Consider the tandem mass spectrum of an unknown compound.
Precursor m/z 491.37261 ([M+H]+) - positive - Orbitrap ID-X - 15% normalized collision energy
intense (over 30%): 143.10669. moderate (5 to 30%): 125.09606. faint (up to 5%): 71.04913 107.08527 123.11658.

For [M+H]+ the neutral molecule weighs 491.37261 - 1.0073 = 490.3653.
Q: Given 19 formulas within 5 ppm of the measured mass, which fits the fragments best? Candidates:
C28H52F2O2S -0.6 ppm, 100%
C30H50O5 -1.0 ppm, 100%
C24H51N4O4P +1.1 ppm, 100%
C28H49F3O3 +4.0 ppm, 100%
C26H46N6O3 +4.5 ppm, 100%
Tied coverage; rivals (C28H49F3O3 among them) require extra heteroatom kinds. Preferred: C30H50O5, -1.0 ppm, RDBE 6.
Given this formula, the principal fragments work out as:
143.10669 C8H15O2+, loss of C22H36O3
125.09606 C8H13O+, loss of C22H38O4
123.11658 C9H15+, loss of C21H36O5
107.08527 C8H11+, loss of C22H40O5
Top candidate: Cycloastragenol, C30H50O5, SMILES C1C(O)C2C(C)(C)C(O)CCC23CC32CCC3(C)C(C4(C)CCC(C(C)(C)O)O4)C(O)CC3(C)C12
NP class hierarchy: Terpenoids; Triterpenoids; Cycloartane triterpenoids
Genus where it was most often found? Astragalus
